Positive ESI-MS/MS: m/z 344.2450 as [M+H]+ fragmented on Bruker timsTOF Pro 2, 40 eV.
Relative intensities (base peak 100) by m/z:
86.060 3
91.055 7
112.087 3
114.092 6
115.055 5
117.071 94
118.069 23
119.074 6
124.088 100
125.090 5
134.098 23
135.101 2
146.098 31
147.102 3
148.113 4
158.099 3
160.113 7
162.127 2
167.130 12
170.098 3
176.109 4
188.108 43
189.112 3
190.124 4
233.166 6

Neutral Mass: 343.2372
Candidate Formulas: C19H29N5O (+1.5 ppm), C13H31F2N5O3 (-5.2 ppm), C14H29F4N5 (+5.3 ppm), C19H34FNOS (+9.4 ppm); 12 CHNOPSFCl formulas within 10 ppm
Formula: C19H29N5O
Fragments: 188.108 C12H14NO+; 146.098 C10H12N+; 134.098 C9H12N+; 124.088 C6H10N3+; 117.071 C9H9+
Rdbe: 8
Smiles: CCc1nnc(CN(C)CC2OCCN(C)C2c2ccccc2)n1C
